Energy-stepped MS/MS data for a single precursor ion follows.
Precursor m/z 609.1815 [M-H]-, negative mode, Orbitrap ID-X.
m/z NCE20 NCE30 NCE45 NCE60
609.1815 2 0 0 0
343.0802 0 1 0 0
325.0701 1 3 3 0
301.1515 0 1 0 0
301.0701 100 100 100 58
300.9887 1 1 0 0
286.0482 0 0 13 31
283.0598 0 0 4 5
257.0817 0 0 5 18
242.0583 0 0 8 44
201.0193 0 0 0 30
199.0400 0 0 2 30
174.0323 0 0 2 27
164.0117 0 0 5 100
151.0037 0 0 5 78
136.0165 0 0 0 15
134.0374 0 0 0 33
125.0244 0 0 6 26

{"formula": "C28H34O15", "np_class": "Shikimates and Phenylpropanoids / Flavonoids / Flavanones", "smiles": "COc1ccc(C2CC(=O)c3c(O)cc(OC4OC(COC5OC(C)C(O)C(O)C5O)C(O)C(O)C4O)cc3O2)cc1O", "name": "hesperidin"}
